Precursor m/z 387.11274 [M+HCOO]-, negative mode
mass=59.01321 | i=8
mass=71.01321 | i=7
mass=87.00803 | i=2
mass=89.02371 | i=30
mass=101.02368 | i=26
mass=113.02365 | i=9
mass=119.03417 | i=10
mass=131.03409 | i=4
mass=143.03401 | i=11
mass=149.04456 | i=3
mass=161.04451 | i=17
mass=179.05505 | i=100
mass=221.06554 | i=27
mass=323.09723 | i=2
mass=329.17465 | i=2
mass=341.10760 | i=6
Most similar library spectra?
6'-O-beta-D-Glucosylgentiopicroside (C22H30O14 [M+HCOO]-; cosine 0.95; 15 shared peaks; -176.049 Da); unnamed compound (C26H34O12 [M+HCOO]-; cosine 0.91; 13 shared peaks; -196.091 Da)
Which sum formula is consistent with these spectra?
C12H22O11
What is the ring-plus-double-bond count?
2
So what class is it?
Organic oxygen compounds / Organooxygen compounds
Identify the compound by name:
melibiose
Proposed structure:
OCC1OC(OCC2OC(O)C(O)C(O)C2O)C(O)C(O)C1O
Organisms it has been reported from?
Escherichia coli, Homo sapiens, Gentiana lutea, Acanthophyllum gypsophiloides and 3 more
Instrument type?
Orbitrap ID-X
Energy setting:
NCE 20%
